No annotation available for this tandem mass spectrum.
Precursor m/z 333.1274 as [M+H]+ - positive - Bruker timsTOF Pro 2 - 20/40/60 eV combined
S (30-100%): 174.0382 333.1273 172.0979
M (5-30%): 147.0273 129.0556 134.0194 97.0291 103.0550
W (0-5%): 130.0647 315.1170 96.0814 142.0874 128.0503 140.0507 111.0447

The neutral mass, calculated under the [M+H]+ assumption, is 333.1274 - 1.0073 = 332.1201 Da.
73 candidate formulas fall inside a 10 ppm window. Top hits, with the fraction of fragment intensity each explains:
C8H22FN6O3PS +1.7 ppm, 95%
C11H19F3N2O6 +1.8 ppm, 79%
C17H20N2O3S +2.0 ppm, 98%
C11H21N6O2PS +5.1 ppm, 89%
C14H18F2N2O5 +5.3 ppm, 80%
The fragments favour C17H20N2O3S (+2.0 ppm; RDBE 9).
So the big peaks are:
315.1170 C17H19N2O2S+, loss of water (H2O)
174.0382 C10H8NS+, loss of C7H13NO3
172.0979 C8H14NO3+, loss of C9H7NS
129.0556 C6H9O3+, loss of C11H12N2S
97.0291 C5H5O2+, loss of C12H16N2OS
96.0814 C6H10N+, loss of C11H11NO3S
Confirmed: COCC1(C(=O)O)CCN(Cc2ncc(-c3ccccc3)s2)C1 (C17H20N2O3S).
